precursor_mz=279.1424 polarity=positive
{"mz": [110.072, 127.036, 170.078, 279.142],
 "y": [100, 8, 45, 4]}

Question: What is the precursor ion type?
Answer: [M+H]+
Question: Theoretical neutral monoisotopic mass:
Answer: 278.1343
Question: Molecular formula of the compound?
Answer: C14H16F2N4
Question: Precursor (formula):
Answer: C14H17F2N4+
Question: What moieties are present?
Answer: secondary amine; benzene ring; aryl fluoride
Question: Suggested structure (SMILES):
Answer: CC(NCc1c(F)cccc1F)c1nnc2n1CCC2
Question: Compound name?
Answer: [(2,6-difluorophenyl)methyl](1-{5H,6H,7H-pyrrolo[2,1-c][1,2,4]triazol-3-yl}ethyl)amine
Question: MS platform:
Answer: Bruker timsTOF Pro 2
Question: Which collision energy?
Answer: 20 eV
Question: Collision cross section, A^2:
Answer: 157.7
